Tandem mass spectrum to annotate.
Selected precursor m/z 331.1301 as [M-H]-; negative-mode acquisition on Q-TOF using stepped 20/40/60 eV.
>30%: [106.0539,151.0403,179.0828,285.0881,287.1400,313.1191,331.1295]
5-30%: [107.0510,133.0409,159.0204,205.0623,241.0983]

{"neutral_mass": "332.1372", "precursor_ion": "C17H19N2O5-", "fragments": "313.1191 C17H17N2O4-, 287.1400 C16H19N2O3-, 285.0881 C15H13N2O4-, 241.0983 C14H13N2O2-, 179.0828 C9H11N2O2-, 151.0403 C8H7O3-, 107.0510 C7H7O-, 106.0539 C6H6N2-", "neutral_losses": "H2O (water) to 313.1191, CO2 (carbon dioxide) to 287.1400, C2H6O (ethanol) to 285.0881", "formula": "C17H20N2O5", "rdbe": "9", "groups": "carboxylic acid; amide; carbamate; benzene ring", "smiles": "CCOC(=O)Nc1ccc(NC(=O)C2CC=CCC2C(=O)O)cc1"}
